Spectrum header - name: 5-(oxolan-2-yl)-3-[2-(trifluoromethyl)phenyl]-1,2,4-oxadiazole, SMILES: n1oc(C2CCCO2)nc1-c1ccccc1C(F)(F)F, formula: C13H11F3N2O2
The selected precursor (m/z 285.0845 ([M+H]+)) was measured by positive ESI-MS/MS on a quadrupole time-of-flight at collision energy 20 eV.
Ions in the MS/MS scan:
71.0491 999 C4H7O+
187.0482 63 C8H6F3N2+
195.0370 69 C9H5F2N2O+
265.0785 46 C13H11F2N2O2+
285.0844 247 C13H12F3N2O2+
CCS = 151.8
